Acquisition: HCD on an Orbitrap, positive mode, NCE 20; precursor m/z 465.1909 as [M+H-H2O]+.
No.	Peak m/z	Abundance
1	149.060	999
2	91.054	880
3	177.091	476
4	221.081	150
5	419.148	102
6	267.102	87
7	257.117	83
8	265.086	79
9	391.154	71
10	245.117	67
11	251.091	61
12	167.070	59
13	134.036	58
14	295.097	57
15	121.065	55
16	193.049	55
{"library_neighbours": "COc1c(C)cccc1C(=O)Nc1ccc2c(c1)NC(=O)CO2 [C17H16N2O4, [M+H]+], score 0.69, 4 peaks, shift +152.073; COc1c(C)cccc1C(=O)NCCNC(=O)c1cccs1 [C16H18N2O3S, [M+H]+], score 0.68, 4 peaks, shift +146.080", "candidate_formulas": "C23H41Cl2O2PS (0.0 ppm), C27H30O8 (+0.2 ppm), C25H32F2O5S (+0.7 ppm); 149 CHNOPSFCl formulas within 5 ppm", "formula": "C27H30O8", "precursor_ion": "C27H29O7+", "groups": "ester, alcohol, methoxy, benzene ring", "smiles": "CCOC(=O)C(Oc1ccccc1OC)C(O)c1cc(OC)c(OCc2ccccc2)c(OC)c1"}
